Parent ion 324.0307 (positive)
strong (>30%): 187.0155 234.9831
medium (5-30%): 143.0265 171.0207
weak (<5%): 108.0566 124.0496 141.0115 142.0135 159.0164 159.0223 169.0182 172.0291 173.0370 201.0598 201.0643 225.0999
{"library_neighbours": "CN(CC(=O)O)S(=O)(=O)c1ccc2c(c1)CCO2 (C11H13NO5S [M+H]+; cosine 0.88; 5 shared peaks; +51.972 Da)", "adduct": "[M+H]+", "formula": "C11H14ClNO6S", "fragments": "234.9831 C8H8ClO4S+; 171.0207 C8H8ClO2+; 143.0265 C7H8ClO+", "groups": "carboxylic acid, methoxy, sulfonamide, benzene ring, aryl chloride", "smiles": "O=S(=O)(c1cc(Cl)c(OC)cc1OC)N(C)CC(=O)O", "instrument": "Bruker timsTOF Pro 2", "collision_energy": "20 eV", "ccs": "165.4"}
